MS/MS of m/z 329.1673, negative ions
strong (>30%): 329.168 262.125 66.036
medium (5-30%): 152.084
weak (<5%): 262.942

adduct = [M-H]-
formula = C19H23FN2O2
smiles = O=C(CCCn1cccc1)NCC1CCOC1c1ccc(F)cc1
instrument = Bruker timsTOF Pro 2
collision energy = 20/40/60 eV combined
ccs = 183.1
